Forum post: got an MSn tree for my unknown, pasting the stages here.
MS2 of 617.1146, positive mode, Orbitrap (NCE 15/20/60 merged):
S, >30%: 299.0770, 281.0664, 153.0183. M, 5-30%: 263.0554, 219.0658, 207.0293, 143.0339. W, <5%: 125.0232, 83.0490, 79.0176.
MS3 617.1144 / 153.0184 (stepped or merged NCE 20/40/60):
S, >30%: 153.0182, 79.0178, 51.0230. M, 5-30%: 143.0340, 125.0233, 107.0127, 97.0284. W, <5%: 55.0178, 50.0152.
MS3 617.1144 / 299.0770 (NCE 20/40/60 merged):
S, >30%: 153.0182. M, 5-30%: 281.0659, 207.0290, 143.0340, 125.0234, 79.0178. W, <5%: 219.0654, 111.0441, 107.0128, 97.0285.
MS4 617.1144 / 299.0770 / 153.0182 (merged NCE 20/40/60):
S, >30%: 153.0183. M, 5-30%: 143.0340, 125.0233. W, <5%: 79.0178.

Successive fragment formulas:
C28H25O16+, minus C21H20O12 gives C7H5O4+
C28H25O16+, minus C15H10O8 gives C13H15O8+, minus C6H10O4 gives C7H5O4+
1. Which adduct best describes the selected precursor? [M+H]+
2. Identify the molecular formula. C28H24O16
3. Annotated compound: Gallomyricitrin
4. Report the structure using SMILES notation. CC1OC(Oc2c(-c3cc(O)c(O)c(O)c3)oc3cc(O)cc(O)c3c2=O)C(OC(=O)c2cc(O)c(O)c(O)c2)C(O)C1O
